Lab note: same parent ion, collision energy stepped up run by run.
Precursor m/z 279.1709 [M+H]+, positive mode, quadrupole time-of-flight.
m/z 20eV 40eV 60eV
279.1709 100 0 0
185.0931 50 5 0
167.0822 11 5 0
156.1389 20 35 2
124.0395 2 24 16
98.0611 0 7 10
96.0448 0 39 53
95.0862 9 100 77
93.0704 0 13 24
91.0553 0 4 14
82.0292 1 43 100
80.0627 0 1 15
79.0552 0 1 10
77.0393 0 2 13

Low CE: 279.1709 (C15H23N2O3+) most intense. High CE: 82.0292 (C4H4NO+) most intense.
fragments: 185.0931 C8H13N2O3+, 167.0822 C8H11N2O2+, 156.1389 C9H18NO+, 124.0395 C6H6NO2+, 98.0611 C5H8NO+, 96.0448 C5H6NO+, 95.0862 C7H11+, 93.0704 C7H9+
formula: C15H22N2O3
smiles: Cc1cc(CC(=O)N2CCOC3(CCCCC3)C2)on1
